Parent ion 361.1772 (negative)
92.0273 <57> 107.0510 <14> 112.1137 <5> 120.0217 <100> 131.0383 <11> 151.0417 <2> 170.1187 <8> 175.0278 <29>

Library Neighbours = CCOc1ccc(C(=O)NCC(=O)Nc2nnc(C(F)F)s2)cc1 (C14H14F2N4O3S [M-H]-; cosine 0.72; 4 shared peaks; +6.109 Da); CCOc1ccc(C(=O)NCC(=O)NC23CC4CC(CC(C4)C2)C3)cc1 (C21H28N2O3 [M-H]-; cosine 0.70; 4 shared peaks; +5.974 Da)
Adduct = [M-H]-
Formula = C19H26N2O5
Fragments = 175.0278 C9H5NO3-; 131.0383 C8H5NO-; 120.0217 C7H4O2-; 107.0510 C7H7O-; 92.0273 C6H4O-
Smiles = C1CCC(NC(=O)COC(=O)CNC(=O)c2ccc(OC)cc2)C(C)C1
Instrument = Bruker timsTOF Pro 2
Collision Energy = 60 eV
Ccs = 188.3
